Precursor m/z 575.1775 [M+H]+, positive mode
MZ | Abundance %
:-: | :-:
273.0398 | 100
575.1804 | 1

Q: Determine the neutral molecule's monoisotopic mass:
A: 574.1707
Q: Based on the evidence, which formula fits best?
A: C27H26ClF3N6O3
Q: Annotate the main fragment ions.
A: 273.0398 C12H9ClF3N2+
Q: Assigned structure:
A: CCOC(=O)C(N)Cc1ccc(-c2cc(OC(c3ccc(Cl)cc3-n3ccc(C)n3)C(F)(F)F)nc(N)n2)cc1
Q: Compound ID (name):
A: Telotristat ethyl
Q: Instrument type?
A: Orbitrap ID-X
Q: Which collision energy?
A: NCE 20%
